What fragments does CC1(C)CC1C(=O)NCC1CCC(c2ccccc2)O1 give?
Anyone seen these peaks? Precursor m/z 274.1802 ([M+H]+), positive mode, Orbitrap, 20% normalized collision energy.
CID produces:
97.065; 1.00 = C6H9O+ / 117.070; 0.18 = C9H9+ / 143.086; 0.32 = C11H11+ / 160.112; 0.32 = C11H14N+ / 178.123; 0.70 = C11H16NO+ / 256.170; 0.26 = C17H22NO+ / 274.181; 0.23 = C17H24NO2+
